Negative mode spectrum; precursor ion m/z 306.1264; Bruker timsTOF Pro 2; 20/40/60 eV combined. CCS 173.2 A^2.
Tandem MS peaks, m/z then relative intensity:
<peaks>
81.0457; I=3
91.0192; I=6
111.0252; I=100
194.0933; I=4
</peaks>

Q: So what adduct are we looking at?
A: [M-H]-
Q: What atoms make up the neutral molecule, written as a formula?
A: C15H18FN3O3
Q: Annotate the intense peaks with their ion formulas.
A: 194.0933 C9H12N3O2-, 111.0252 C6H4FO-, 91.0192 C6H3O-
Q: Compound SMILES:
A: c1(F)ccc(OCC(O)CNC(=O)Cn2cc(C)cn2)cc1
Q: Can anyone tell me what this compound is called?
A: N-[3-(4-fluorophenoxy)-2-hydroxypropyl]-2-(4-methyl-1H-pyrazol-1-yl)acetamide
